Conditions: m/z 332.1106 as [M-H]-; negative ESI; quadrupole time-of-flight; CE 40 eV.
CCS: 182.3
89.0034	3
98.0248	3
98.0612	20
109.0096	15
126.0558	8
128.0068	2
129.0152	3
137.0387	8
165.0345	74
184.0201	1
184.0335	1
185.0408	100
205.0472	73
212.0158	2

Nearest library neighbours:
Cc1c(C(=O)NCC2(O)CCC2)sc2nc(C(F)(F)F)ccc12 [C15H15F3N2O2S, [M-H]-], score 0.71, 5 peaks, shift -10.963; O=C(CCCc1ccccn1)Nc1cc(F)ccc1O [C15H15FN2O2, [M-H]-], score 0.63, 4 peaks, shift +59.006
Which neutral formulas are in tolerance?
C18H17F2NO3 (+0.7 ppm), C8H15F4N7O3 (+1.9 ppm), C13H15N7O4 (-2.0 ppm); 61 CHNOPSFCl formulas within 10 ppm
Q: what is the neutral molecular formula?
C18H17F2NO3
What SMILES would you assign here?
O=C(NCC1(O)CCC1)c1cc(F)c(Oc2ccccc2)c(F)c1
